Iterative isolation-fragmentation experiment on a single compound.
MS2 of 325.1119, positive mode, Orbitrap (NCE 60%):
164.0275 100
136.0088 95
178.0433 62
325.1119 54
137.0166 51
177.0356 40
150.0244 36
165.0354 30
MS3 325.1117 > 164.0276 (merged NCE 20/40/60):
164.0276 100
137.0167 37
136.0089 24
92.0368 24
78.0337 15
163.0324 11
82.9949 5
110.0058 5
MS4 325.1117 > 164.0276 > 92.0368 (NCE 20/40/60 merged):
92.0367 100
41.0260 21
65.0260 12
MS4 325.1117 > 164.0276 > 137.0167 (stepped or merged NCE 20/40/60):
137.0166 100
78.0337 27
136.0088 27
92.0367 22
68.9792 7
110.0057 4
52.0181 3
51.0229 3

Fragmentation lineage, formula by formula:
C17H17N4OS+ -(C10H11NO)-> C7H6N3S+ -(C2H2NS)-> C5H4N2+
C17H17N4OS+ -(C10H11NO)-> C7H6N3S+ -(CHN)-> C6H5N2S+
Adduct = [M+H]+
Formula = C17H16N4OS
Smiles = O=C1CN(c2nc3cnccc3s2)CCN1Cc1ccccc1
